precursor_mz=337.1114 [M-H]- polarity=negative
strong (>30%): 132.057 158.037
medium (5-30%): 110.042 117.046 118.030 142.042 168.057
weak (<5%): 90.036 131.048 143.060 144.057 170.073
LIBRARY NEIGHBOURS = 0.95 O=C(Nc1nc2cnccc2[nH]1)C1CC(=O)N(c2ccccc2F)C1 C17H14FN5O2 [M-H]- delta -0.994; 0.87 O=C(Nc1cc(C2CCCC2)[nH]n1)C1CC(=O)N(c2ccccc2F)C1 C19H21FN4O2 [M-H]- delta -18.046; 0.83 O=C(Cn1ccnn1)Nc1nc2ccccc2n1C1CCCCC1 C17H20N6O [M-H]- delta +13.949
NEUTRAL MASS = 338.1179
FORMULA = C18H15FN4O2
FRAGMENTS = 132.057 C7H6N3-, 117.046 C7H5N2-, 110.042 C6H5FN-
GROUPS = amide; lactam; benzene ring; imidazole; aryl fluoride
SMILES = N(C(=O)C1CC(=O)N(c2ccccc2F)C1)c1nc2ccccc2[nH]1
INSTRUMENT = Bruker timsTOF Pro 2
COLLISION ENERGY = 60 eV
CCS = 184.7
